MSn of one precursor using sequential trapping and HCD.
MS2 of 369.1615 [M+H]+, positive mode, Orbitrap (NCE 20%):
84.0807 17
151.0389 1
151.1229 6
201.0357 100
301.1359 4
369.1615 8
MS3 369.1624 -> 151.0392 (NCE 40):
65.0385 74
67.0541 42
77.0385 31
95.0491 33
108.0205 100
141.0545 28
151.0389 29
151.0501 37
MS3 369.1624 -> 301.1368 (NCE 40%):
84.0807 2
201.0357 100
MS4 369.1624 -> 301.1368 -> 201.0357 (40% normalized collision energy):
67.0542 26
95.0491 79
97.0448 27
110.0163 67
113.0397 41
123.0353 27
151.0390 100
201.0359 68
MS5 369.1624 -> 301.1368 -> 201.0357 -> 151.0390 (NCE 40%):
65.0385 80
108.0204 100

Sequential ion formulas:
C18H23F2N2O4+ -(C10H16F2N2O)-> C8H7O3+
C18H23F2N2O4+ -(C4H4O)-> C14H19F2N2O3+ -(C5H12N2)-> C9H7F2O3+ -(CF2)-> C8H7O3+
Candidate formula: C18H22F2N2O4. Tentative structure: COc1ccc(C(=O)N2CCC(NC(=O)C3CC3)CC2)cc1OC(F)F.
